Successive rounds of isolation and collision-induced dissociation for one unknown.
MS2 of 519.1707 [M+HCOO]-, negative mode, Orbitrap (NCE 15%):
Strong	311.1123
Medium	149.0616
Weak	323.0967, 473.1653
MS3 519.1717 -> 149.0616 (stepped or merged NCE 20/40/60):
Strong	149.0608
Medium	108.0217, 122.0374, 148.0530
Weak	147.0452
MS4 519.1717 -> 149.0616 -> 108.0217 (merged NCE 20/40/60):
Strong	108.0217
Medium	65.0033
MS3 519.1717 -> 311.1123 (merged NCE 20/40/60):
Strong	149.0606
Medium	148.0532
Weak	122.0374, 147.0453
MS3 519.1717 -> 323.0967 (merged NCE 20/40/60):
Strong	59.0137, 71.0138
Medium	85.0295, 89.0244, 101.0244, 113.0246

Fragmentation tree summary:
C22H31O14- -(C13H22O12)-> C9H9O2- -(C3H5)-> C6H4O2-
C22H31O14- -(C7H12O7)-> C15H19O7-
formula	C21H30O12
class	Carbohydrates and carbohydrate conjugates
name	3,4-Dihydroxyallylbenzene 3,4-di-O-glucoside
smiles	OCC1OC(Oc2cc(CC=C)ccc2OC2OC(CO)C(O)C(O)C2O)C(O)C(O)C1O
